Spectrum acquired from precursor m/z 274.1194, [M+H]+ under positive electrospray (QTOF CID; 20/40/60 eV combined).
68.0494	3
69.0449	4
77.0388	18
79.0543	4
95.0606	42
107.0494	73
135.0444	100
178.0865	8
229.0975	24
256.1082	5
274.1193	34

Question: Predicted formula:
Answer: C14H15N3O3
Question: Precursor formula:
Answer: C14H16N3O3+
Question: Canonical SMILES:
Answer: CC(C(=O)NCc1ccc(C(=O)O)cc1)n1cccn1
Question: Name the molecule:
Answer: 4-{[2-(1H-pyrazol-1-yl)propanamido]methyl}benzoic acid
